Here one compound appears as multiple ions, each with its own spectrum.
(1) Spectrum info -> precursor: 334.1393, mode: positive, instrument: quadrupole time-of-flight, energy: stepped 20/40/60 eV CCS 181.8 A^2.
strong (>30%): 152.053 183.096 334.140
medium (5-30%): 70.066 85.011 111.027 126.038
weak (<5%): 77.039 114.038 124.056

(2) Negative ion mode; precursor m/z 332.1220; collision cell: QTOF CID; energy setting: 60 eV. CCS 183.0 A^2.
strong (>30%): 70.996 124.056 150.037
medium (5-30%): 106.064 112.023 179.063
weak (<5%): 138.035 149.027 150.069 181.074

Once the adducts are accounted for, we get 333.1320 from 334.1393 as [M+H]+; 333.1293 from 332.1220 as [M-H]-.
Formula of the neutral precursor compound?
C17H20FN3OS
Label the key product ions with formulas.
from the [M+H]+ precursor, 152.053 C8H10NS+, 126.038 C6H8NS+, 111.027 C6H7S+, 70.066 C4H8N+
Candidate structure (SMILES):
Cc1nc2c(s1)C(N(C)C(=O)Nc1ccc(F)cc1C)CCC2
